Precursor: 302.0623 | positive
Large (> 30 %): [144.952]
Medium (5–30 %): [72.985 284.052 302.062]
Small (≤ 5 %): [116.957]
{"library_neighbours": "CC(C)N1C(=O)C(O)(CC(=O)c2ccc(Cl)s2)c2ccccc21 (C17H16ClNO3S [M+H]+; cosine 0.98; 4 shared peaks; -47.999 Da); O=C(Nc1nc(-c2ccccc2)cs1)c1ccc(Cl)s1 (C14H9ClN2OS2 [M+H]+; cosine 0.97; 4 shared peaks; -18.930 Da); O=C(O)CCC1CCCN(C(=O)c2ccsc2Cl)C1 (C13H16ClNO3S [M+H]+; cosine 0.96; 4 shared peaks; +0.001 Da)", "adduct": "[M+H]+", "candidate_formulas": "C10H11N3O8 (+1.4 ppm), C13H16ClNO3S (+3.6 ppm), C9H20NO4PS2 (-7.0 ppm), C8H14ClF2N5OS (-8.4 ppm); 52 CHNOPSFCl formulas within 10 ppm", "formula": "C13H16ClNO3S", "name": "3-[1-(5-chlorothiophene-2-carbonyl)piperidin-3-yl]propanoic acid", "smiles": "O=C(O)CCC1CCCN(C(=O)c2ccc(Cl)s2)C1", "instrument": "Bruker timsTOF Pro 2", "collision_energy": "stepped 20/40/60 eV"}
